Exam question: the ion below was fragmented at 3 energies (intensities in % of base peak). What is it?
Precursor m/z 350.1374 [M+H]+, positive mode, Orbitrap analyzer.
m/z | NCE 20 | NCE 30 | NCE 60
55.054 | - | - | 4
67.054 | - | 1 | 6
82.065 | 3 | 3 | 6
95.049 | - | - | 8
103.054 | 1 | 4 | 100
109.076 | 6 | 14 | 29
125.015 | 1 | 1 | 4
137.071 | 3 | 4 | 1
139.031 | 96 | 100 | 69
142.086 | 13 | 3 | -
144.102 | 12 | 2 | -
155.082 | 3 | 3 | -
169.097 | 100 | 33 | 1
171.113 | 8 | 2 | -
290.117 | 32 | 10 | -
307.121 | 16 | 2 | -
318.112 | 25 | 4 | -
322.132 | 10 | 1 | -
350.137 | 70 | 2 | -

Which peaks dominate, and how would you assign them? 318.112 C15H17ClN5O+; 290.117 C14H17ClN5+; 144.102 C7H14NO2+; 142.086 C7H12NO2+; 139.031 C8H8Cl+; 103.054 C8H7+. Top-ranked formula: C16H20ClN5O2. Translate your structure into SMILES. O(C)C(=O)C1CCN(c2nnnn2CCc2ccc(Cl)cc2)CC1.
